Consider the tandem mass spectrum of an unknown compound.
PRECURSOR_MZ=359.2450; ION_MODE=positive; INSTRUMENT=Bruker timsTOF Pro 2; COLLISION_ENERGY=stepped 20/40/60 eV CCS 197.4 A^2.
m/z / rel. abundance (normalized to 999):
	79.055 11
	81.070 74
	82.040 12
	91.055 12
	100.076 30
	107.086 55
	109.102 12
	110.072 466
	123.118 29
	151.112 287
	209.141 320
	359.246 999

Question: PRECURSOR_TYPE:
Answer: [M+H]+
Question: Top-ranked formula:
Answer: C20H30N4O2
Question: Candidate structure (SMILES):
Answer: O=C(C=C1CCC(C)(C)CC1)N1CC(OC)CC1c1nnc2n1CCC2
